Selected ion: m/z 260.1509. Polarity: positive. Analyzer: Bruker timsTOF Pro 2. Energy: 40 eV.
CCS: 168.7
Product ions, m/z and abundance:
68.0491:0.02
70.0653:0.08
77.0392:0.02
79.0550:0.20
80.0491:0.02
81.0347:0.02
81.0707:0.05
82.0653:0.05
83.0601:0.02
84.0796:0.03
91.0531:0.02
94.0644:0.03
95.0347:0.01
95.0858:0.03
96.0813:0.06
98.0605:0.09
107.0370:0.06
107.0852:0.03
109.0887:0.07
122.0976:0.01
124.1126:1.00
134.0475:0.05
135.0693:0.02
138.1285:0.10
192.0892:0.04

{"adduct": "[M+H]+", "candidate_formulas": "C13H17N5O (+1.2 ppm), C10H18FN5O2 (-3.2 ppm), C8H17F4N5 (+6.2 ppm), C7H19F2N5O3 (-7.6 ppm); 8 CHNOPSFCl formulas within 10 ppm", "formula": "C13H17N5O", "smiles": "N#Cc1ncn(CC(=O)N(C2CCCC2)C2CC2)n1"}
